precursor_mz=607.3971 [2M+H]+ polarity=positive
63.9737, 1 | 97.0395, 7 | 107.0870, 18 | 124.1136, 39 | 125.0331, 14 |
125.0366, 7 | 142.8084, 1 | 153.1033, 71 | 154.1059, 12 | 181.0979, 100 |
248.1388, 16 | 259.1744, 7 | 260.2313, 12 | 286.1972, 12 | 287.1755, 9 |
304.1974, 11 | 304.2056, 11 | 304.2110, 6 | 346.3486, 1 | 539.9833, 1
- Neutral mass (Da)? 303.1947
- Formula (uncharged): C17H25N3O2
- Major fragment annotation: 181.0979 C9H13N2O2+, 153.1033 C8H13N2O+, 124.1136 C8H14N+
- Inferred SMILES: CC(C)Cn1[nH]c(CC(=O)NC2C3C4CCC(C4)C23)cc1=O
- Instrument: Bruker timsTOF Pro 2
- CE: 60 eV
- CCS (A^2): 285.2
